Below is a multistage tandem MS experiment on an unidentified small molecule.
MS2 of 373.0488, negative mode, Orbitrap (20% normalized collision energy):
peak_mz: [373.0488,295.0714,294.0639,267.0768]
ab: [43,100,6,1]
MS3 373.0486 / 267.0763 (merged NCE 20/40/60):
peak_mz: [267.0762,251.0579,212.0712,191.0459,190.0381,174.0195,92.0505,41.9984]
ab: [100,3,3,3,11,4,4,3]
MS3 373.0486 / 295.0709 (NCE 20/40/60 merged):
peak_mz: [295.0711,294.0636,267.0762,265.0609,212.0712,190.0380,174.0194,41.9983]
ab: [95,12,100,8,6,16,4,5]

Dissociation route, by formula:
C17H13N2O6S-, minus C2H2O3S gives C15H11N2O3-
C17H13N2O6S-, minus CH2O2S gives C16H11N2O4-
Adduct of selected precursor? [M-H]-. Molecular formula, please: C17H14N2O6S. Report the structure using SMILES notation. CS(=O)(=O)Nc1cc2occ(NC=O)c(=O)c2cc1Oc1ccccc1. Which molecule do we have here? Iguratimod.
